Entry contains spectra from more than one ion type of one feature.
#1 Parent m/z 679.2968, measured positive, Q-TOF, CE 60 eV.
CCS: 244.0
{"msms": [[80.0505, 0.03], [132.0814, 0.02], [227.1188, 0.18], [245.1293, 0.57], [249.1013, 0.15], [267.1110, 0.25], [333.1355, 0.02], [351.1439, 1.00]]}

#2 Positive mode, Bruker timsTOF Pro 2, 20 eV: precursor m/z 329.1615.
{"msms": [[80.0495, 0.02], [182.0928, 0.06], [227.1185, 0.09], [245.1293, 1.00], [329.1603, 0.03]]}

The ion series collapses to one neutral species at 328.1538 from 679.2968 as [2M+Na]+; 328.1542 from 329.1615 as [M+H]+.
Question: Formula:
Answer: C17H20N4O3
Question: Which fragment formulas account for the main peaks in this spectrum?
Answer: from the [2M+Na]+ precursor, 351.1439 C17H20N4NaO3+, 267.1110 C14H16N2NaO2+, 227.1188 C14H15N2O+, 80.0505 C5H6N+
Question: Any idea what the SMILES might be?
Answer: Cc1noc(C2CC(O)CN2CC(=O)N2CCc3ccccc32)n1
